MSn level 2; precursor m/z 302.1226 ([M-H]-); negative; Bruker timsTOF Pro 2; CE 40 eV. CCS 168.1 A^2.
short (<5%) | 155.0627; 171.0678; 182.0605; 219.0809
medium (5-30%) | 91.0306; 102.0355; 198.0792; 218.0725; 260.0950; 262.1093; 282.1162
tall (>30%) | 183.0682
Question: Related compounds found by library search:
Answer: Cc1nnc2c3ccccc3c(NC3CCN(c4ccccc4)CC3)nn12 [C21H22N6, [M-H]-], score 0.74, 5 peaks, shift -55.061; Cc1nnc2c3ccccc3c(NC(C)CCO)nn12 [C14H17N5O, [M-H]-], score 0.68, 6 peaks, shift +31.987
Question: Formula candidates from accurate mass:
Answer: C15H15F2N5 (+1.1 ppm), C9H17N7O5 (+2.5 ppm), C12H22ClN5S (+4.7 ppm), C14H23Cl2N3 (+9.8 ppm); 32 CHNOPSFCl formulas within 10 ppm
Question: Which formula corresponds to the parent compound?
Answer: C15H15F2N5
Question: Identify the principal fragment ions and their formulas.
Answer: 282.1162 C15H13FN5-; 262.1093 C15H12N5-; 198.0792 C10H8N5-; 183.0682 C10H7N4-; 182.0605 C10H6N4-
Question: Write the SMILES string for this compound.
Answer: Cc1nnc2c3ccccc3c(NC3CCC(F)(F)C3)nn12
